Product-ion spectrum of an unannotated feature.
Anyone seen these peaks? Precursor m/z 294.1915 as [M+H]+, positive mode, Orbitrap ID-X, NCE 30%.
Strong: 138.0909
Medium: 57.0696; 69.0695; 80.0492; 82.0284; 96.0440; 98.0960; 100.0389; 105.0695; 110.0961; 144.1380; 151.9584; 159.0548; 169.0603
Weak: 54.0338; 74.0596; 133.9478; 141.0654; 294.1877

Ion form [M+H]+; neutral M computed as 294.1915 - 1.0073 = 293.1842.
5 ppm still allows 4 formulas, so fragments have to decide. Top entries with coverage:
C9H24ClN9 -0.3 ppm, 27%
C13H27NO6 +1.3 ppm, 18%
C14H31NOS2 -1.6 ppm, 18%
C14H23N5O2 -3.2 ppm, 84%
C9H24ClN9 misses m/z 138.0909; C14H23N5O2 gets it as C8H12NO+.
Taking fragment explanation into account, C14H23N5O2 ranks highest (-3.2 ppm; RDBE 6).
Identify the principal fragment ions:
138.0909 C8H12NO+, loss of C6H12N4O
110.0961 C7H12N+, loss of C7H12N4O2
82.0284 C4H4NO+, loss of C10H20N4O
80.0492 C5H6N+, loss of C9H18N4O2
57.0696 C4H9+, loss of C10H15N5O2; butyl cation
Fragment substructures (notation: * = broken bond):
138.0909 *Cc1coc(C(C)(C)C)n1
82.0284 *Cc1coc(*)n1
57.0696 *C(C)(C)C
Our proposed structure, COCC(N)Cc1cn(Cc2coc(C(C)(C)C)n2)nn1, matches the formula C14H23N5O2.
